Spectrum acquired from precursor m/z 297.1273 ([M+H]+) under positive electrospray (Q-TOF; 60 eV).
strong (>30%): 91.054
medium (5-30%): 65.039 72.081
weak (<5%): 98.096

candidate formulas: C12H14F2N6O (+1.0 ppm), C14H20N2O3S (+1.9 ppm), C12H22F2N2S2 (+2.6 ppm), C11H19ClF2N4O (-5.1 ppm), C11H24N2O3S2 (-9.5 ppm); 33 CHNOPSFCl formulas within 10 ppm
formula: C14H20N2O3S
fragments: 91.054 C7H7+, 72.081 C4H10N+
rdbe: 6
groups: amide; sulfonamide; benzene ring; pyrrolidine
name: 3-methyl-N-[1-oxo-1-(pyrrolidin-1-yl)propan-2-yl]benzene-1-sulfonamide
smiles: Cc1cccc(S(=O)(=O)NC(C)C(=O)N2CCCC2)c1
